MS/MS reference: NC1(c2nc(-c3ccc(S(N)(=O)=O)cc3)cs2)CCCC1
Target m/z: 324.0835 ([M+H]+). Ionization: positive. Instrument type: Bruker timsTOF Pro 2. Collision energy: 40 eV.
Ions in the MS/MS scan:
++, 5-30%: 120.993	147.043. +++, above 30% of base peak: 93.053	176.081	176.085	305.039.
